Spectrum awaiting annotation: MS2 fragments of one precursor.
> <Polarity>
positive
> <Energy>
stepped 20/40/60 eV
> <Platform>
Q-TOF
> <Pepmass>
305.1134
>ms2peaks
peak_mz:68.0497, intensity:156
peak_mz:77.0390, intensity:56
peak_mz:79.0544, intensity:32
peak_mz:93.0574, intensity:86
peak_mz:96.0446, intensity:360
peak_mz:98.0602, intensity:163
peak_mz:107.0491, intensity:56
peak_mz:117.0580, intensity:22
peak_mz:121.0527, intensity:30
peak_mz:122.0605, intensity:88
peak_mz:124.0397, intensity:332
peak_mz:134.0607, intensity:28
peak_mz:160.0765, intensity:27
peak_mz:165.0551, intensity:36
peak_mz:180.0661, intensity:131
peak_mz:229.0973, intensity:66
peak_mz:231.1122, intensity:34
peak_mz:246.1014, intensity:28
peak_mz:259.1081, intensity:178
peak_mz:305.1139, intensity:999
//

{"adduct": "[M+H]+", "formula": "C15H16N2O5", "smiles": "c1cc(NC(=O)c2oc(C)nc2C)c(C)cc1OCC(=O)O"}
